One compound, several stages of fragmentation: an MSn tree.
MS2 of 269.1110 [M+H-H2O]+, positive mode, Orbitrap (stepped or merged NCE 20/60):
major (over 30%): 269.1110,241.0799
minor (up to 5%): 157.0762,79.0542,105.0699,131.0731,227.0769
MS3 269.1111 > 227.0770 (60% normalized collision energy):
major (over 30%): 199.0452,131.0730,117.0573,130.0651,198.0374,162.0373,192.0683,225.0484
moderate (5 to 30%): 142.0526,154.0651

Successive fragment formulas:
C16H17N2S+ -(C2H4N)-> C14H13NS+
Question: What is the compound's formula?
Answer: C16H18N2OS
Question: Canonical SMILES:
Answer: Cc1ccc(C(=O)Cn2c3c(sc2=N)CCCC3)cc1
Question: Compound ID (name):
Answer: pifithrin
